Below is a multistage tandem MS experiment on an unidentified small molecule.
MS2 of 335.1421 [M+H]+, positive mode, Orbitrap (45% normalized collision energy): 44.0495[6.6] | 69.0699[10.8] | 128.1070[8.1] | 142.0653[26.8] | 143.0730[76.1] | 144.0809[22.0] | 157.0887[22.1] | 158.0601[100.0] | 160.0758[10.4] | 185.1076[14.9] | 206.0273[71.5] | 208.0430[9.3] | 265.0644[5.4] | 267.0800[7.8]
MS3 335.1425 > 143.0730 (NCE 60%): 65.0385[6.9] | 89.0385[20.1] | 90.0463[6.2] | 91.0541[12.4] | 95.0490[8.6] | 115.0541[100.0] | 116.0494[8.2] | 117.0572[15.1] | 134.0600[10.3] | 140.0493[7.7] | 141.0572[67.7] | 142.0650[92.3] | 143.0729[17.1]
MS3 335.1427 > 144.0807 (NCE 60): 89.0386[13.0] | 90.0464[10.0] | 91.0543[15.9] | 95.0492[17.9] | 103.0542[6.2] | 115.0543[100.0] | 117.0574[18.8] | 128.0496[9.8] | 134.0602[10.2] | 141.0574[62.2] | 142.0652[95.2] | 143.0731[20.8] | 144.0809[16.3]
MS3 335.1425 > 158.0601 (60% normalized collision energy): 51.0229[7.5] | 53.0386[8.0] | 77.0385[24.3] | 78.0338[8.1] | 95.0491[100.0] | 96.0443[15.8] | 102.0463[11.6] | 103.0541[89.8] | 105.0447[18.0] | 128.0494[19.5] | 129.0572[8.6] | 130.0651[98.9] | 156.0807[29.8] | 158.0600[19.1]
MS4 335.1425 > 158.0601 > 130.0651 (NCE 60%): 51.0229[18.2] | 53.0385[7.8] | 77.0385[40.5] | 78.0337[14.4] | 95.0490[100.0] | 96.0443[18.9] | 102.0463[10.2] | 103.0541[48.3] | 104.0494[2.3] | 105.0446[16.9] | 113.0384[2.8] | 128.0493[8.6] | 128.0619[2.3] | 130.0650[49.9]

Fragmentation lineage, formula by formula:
C17H23N2O3S+ -(C7H14NO3S)-> C10H9N+
C17H23N2O3S+ -(C7H13NO3S)-> C10H10N+
Neutral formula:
C17H22N2O3S
Proposed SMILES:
CCC1(C)COCCN1S(=O)(=O)c1c(C)ccc2ncccc12
